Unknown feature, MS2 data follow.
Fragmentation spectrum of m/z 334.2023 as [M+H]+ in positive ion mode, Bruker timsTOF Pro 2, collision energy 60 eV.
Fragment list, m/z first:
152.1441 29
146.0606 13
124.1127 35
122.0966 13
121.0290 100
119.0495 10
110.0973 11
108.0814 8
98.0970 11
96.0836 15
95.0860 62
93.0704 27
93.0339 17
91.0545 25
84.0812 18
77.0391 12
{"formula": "C19H27NO4", "smiles": "CC1CN(CCOc2ccccc2C(=O)O)CC2(CCCCC2)O1"}
